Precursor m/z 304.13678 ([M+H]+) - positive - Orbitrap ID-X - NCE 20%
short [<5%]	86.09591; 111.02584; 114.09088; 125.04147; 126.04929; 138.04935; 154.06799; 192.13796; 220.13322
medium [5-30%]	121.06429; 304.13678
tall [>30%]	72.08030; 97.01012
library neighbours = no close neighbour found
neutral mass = 303.1293
candidate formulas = C8H23FN5O2PS (+0.3 ppm), C17H21NO2S (+0.7 ppm), C10H21N7S2 (-1.6 ppm), C11H24Cl2FN3O (+4.8 ppm); 16 CHNOPSFCl formulas within 5 ppm
formula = C17H21NO2S
fragments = 220.13322 C13H18NO2+, 154.06799 C8H12NS+, 121.06429 C8H9O+, 111.02584 C6H7S+, 97.01012 C5H5S+, 86.09591 C5H12N+, 72.08030 C4H10N+
smiles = C(C)(Oc1ccccc1)C(=O)N(CCC)Cc1ccsc1
